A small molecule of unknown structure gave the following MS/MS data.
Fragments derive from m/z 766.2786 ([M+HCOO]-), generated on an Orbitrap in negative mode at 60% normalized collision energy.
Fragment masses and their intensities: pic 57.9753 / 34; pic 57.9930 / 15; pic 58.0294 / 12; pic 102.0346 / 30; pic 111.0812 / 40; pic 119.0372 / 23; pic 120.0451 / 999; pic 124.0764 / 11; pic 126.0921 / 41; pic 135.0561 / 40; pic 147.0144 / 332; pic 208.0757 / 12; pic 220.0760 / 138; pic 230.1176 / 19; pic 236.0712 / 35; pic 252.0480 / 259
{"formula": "C41H43N3O7S", "rdbe": "22", "smiles": "O=C(CCCCCCC(=O)Nc1ccc(C2OC(CSc3nc(-c4ccccc4)c(-c4ccccc4)o3)CC(c3ccc(CO)cc3)O2)cc1)NO", "name": "Tubacin"}
